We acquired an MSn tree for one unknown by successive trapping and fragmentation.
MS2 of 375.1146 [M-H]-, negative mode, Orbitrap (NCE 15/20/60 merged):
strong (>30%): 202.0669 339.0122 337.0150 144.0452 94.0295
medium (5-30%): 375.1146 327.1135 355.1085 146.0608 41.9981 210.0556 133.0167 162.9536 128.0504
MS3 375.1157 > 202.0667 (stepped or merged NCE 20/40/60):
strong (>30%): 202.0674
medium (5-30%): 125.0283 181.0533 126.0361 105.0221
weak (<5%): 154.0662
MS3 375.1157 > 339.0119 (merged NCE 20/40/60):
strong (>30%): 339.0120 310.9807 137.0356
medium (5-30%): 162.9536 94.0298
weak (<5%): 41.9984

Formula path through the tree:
C22H16FN2O3- -(C7H8FNO3)-> C15H8N-
- Top-ranked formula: C22H17FN2O3
- Deduced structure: O=C1CC(C(=O)Nc2c(F)cccc2Oc2ccccc2)c2ccccc2N1
